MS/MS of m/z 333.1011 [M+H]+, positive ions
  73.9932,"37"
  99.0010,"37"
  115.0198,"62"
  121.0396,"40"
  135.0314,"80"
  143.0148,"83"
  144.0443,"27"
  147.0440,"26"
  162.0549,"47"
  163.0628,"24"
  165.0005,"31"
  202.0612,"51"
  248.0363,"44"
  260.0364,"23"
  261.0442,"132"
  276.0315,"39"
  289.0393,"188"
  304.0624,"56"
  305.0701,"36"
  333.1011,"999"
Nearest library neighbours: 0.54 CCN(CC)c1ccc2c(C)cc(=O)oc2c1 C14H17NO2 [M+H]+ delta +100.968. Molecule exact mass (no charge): 332.0943. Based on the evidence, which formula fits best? C15H16N4O3S. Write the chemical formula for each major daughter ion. 305.0701 C13H13N4O3S+; 304.0624 C13H12N4O3S+; 289.0393 C12H9N4O3S+; 276.0315 C11H8N4O3S+; 261.0442 C11H9N4O2S+. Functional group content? benzene ring. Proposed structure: CCOc1cccc(-c2nn3c(=O)c(C)nnc3s2)c1OCC. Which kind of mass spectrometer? Orbitrap ID-X, MSn scans merged into one pseudo-MS2. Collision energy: merged NCE 20/40/45/60.
